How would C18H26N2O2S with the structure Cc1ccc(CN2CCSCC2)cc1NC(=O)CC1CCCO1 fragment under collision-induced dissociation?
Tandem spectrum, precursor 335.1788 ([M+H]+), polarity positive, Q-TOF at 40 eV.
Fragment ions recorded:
strong (>30%): 71.0501 [C4H7O+] 120.0813 [C8H10N+] 146.0606 [C9H8NO+] 148.0762 [C9H10NO+]
medium (5-30%): 85.0657 [C5H9O+] 122.0971 [C8H12N+] 214.1233 [C14H16NO+] 232.1340 [C14H18NO2+]
Ion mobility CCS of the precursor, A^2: 185.7
